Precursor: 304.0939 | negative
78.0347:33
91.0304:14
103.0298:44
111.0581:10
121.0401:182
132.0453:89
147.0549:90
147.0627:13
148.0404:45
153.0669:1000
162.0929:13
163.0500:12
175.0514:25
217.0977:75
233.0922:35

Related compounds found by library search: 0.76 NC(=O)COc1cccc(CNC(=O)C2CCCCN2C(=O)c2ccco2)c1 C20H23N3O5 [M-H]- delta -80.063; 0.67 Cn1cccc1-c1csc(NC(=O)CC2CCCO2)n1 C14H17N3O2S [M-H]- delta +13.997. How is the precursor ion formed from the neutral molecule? [M-H]-. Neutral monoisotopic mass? 305.1012. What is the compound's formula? C14H15N3O5. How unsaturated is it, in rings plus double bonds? 9. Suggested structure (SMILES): OC(=O)c1ccc(C(=O)NC2CC(=O)N(C(C)C)C2=O)cn1. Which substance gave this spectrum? 5-{[2,5-dioxo-1-(propan-2-yl)pyrrolidin-3-yl]carbamoyl}pyridine-2-carboxylic acid. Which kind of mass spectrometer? Bruker timsTOF Pro 2. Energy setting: 40 eV. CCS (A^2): 181.4.
